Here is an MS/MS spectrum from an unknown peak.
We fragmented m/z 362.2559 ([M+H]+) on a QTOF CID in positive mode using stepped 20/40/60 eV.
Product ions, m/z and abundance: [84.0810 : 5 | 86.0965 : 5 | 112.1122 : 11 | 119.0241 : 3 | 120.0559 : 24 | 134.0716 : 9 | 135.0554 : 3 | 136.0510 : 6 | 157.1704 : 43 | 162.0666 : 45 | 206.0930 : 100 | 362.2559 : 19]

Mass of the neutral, [M+H]+ basis: 362.2559 - 1.0073 = 361.2486 Da
Formula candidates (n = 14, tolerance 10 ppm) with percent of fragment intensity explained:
C19H31N5O2 +2.3 ppm, 100%
C14H32ClN9 +4.7 ppm, 87%
C14H31F4N5O +6.0 ppm, 58%
We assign C19H31N5O2, which fits the MS/MS peaks best (+2.3 ppm; RDBE = 7).
Explained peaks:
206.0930 C10H12N3O2+, loss of C9H20N2
162.0666 C8H8N3O+, loss of C11H24N2O
157.1704 C9H21N2+, loss of C10H11N3O2
136.0510 C6H6N3O+, loss of C13H26N2O
134.0716 C7H8N3+, loss of C12H24N2O2
120.0559 C6H6N3+, loss of C13H26N2O2
112.1122 C7H14N+, loss of C12H18N4O2
Each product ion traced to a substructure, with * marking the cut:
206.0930 *C(=O)Nc1cccnc1N1CCOCC1
162.0666 *c1ncccc1NC(=O)N(*)CC
157.1704 *N(CC)CCCN1CCCC1
112.1122 *CCCN1CCCC1
Annotation: CCN(CCCN1CCCC1)C(=O)Nc1cccnc1N1CCOCC1, C19H31N5O2
A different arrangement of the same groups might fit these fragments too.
